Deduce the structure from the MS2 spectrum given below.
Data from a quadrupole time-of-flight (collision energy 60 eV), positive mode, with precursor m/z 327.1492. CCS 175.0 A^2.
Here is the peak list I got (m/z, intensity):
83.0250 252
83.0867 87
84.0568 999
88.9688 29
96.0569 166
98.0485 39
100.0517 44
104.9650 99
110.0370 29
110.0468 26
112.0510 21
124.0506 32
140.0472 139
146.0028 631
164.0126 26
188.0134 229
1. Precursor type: [M+H]+
2. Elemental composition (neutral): C14H22N4O3S
3. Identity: 2-[(4-cyclohexyl-5-methyl-4H-1,2,4-triazol-3-yl)sulfonyl]-N-cyclopropylacetamide
4. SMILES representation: Cc1nnc(S(=O)(=O)CC(=O)NC2CC2)n1C1CCCCC1
